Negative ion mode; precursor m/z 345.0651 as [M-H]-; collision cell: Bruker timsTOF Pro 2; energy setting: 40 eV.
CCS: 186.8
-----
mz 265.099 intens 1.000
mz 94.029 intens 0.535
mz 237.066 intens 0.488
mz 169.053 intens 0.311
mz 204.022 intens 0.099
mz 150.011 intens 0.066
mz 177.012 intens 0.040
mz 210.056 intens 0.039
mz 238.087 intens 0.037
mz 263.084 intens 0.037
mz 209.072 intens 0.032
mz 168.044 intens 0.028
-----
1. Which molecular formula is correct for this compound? C17H15ClN2O4
2. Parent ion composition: C17H14ClN2O4-
3. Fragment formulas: 265.099 C16H13N2O2-; 237.066 C14H9N2O2-; 94.029 C5H4NO-
4. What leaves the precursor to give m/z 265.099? CHClO2
5. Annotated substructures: carboxylic acid, amide, benzene ring, pyridine, pyrrolidine, aryl chloride
6. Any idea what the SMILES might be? O=C(O)C1CCCN1C(=O)c1ccc(Oc2ccncc2)c(Cl)c1
